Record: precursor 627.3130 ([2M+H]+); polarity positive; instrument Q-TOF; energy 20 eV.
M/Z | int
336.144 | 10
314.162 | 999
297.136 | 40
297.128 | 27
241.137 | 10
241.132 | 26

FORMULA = C16H19N5O2
SMILES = c1ccccc1-c1cn(CC(=O)NC2(C(N)=O)CCCC2)nn1
NAME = 1-[2-(4-phenyl-1H-1,2,3-triazol-1-yl)acetamido]cyclopentane-1-carboxamide
